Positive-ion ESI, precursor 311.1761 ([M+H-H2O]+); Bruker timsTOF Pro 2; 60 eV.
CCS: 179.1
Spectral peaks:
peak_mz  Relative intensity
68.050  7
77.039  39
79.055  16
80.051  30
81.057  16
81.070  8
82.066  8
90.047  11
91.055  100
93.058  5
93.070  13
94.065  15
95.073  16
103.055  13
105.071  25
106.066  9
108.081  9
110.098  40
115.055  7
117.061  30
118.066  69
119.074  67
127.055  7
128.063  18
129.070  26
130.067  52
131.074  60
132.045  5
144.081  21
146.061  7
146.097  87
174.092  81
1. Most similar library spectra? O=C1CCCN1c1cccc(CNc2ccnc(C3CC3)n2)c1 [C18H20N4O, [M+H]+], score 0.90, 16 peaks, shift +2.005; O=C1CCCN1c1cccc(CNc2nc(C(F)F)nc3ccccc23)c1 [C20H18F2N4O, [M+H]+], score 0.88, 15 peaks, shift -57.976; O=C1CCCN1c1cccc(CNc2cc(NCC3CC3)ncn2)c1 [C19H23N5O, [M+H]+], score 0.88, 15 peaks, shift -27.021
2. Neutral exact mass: 328.1787
3. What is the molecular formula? C19H24N2O3
4. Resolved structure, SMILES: c1ccc(CC(=O)N2CCC(O)(C3CC3)C2)cc1N1CCCC1=O
